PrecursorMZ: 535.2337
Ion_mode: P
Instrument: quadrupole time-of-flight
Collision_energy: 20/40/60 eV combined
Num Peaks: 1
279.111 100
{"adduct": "[2M+Na]+", "formula": "C15H16N2O2", "fragments": "279.111 C15H16N2NaO2+"}
